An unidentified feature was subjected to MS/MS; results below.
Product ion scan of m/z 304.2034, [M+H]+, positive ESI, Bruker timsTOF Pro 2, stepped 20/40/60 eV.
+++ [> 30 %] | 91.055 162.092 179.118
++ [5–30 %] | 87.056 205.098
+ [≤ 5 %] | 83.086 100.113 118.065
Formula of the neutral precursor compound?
C17H25N3O2
Report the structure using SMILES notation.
CC1CCCC1NC(=O)NCCNC(=O)Cc1ccccc1
